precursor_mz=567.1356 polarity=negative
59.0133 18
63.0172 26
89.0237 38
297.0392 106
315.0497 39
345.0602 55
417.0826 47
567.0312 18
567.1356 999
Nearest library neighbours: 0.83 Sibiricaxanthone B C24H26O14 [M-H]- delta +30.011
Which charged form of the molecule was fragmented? [M-H]-
Based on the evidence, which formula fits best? C25H28O15
Precursor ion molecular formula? C25H27O15-
Peak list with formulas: 417.0826 C20H17O10-, 345.0602 C17H13O8-, 297.0392 C16H9O6-
IHD? 12
So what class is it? Benzopyrans
Groups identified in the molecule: phenol, alcohol, methoxy, benzene ring
Any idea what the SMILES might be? COc1cc2c(=O)c3c(O)c(C4OC(CO)C(O)C(O)C4OC4OCC(O)(CO)C4O)c(O)cc3oc2cc1O
Structure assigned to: Polygalaxanthone XI
Taxa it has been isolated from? Polygala tenuifolia
Which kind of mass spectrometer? Orbitrap ID-X
CE: NCE 20%
